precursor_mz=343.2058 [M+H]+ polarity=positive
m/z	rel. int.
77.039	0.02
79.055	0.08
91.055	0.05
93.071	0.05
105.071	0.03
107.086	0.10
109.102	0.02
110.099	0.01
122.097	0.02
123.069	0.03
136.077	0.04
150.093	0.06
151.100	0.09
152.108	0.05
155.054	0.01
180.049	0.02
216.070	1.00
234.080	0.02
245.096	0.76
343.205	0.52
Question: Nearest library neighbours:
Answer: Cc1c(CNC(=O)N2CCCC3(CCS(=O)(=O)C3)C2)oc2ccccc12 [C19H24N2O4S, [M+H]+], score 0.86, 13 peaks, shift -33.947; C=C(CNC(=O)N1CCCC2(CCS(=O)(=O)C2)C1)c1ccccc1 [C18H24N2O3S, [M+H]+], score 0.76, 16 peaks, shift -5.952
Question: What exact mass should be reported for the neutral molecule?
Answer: 342.1977
Question: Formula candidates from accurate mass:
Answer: C15H24F2N6O (+1.6 ppm), C12H25F3N6O2 (-1.7 ppm), C17H30N2O3S (+2.4 ppm), C16H29F3O4 (-9.6 ppm); 37 CHNOPSFCl formulas within 10 ppm
Question: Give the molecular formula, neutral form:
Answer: C17H30N2O3S
Question: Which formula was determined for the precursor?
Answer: C17H31N2O3S+
Question: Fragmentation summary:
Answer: 245.096 C10H17N2O3S+; 216.070 C9H14NO3S+; 151.100 C9H13NO+; 107.086 C8H11+; 79.055 C6H7+
Question: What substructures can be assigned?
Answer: sulfone; urea; piperidine
Question: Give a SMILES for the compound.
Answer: C(=O)(NCC1C(C)(C)C1(C)C)N1CCCC2(CCS(=O)(=O)C2)C1
Question: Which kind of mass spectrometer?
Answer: Bruker timsTOF Pro 2
Question: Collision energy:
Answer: stepped 20/40/60 eV
Question: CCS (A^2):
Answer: 177.2
